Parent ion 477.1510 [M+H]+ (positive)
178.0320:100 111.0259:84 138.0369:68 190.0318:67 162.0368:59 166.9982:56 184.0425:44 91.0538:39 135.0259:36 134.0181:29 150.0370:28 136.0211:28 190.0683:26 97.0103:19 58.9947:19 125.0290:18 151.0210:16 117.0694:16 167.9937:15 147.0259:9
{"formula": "C23H28N2O5S2", "precursor_ion": "C23H29N2O5S2+", "fragments": "190.0318 C10H8NOS+, 184.0425 C8H10NO2S+, 178.0320 C9H8NOS+, 166.9982 C8H7S2+, 150.0370 C8H8NS+, 138.0369 C7H8NS+, 111.0259 C6H7S+, 91.0538 C7H7+", "diagnostic_ions": "91.0538 = benzyl/tropylium", "class": "Organic acids and derivatives > Carboxylic acids and derivatives > Amino acids, peptides, and analogues", "smiles": "c1ccccc1CCC(NC1CSC(c2cccs2)CN(CC(=O)O)C1=O)C(=O)OCC", "name": "Temocapril", "instrument": "Orbitrap ID-X", "collision_energy": "NCE 60%"}
